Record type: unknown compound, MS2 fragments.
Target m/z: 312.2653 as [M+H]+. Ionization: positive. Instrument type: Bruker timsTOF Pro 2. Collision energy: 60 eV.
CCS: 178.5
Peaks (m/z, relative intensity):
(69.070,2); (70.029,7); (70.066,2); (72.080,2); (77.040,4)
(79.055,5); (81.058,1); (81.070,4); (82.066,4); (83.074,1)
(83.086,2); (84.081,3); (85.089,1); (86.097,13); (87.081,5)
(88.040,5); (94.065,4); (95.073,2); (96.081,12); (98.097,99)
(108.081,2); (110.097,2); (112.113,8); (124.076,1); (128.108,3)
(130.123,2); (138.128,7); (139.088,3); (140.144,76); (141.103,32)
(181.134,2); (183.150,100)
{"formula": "C17H33N3O2", "smiles": "CCCN1CCC(CNC(=O)N2CCOC(C)(CC)C2)CC1"}
